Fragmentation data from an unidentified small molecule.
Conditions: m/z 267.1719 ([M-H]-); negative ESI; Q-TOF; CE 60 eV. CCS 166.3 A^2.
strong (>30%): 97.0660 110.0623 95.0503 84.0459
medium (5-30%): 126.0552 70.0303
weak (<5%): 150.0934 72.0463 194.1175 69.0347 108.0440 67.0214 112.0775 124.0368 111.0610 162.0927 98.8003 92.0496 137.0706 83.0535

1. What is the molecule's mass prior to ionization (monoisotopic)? 268.1787
2. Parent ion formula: C14H23N2O3-
3. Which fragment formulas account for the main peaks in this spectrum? 110.0623 C6H8NO-, 97.0660 C6H9O-, 95.0503 C6H7O-
4. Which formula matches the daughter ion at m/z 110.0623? C6H8NO-
5. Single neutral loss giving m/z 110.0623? C8H15NO2
6. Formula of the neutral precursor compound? C14H24N2O3
7. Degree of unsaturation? 4
8. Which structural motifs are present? amide, lactam, alcohol
9. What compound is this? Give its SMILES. CC1(C(=O)NCC2(CO)CCCC2)CCC(=O)NC1
